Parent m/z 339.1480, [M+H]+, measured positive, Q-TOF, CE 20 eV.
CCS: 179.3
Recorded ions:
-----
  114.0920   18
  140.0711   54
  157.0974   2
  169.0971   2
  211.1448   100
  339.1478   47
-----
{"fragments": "211.1448 C11H19N2O2+, 140.0711 C7H10NO2+, 114.0920 C6H12NO+", "formula": "C17H23ClN2O3", "smiles": "C12CCC(CN(C(=O)NCC(CC)Oc3ccccc3Cl)C1)O2"}
